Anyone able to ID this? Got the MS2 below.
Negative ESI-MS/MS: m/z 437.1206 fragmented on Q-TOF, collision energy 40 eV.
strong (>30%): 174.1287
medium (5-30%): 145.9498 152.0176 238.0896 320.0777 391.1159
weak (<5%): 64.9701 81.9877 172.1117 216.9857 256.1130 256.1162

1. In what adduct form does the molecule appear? [M+HCOO]-
2. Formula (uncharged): C19H24N2O3S2
3. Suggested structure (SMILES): CC(=O)NCc1ccc(S(=O)(=O)N2CCc3cc(C(C)(C)C)ccc32)s1
4. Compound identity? N-({5-[(5-tert-butyl-2,3-dihydro-1H-indol-1-yl)sulfonyl]thiophen-2-yl}methyl)acetamide
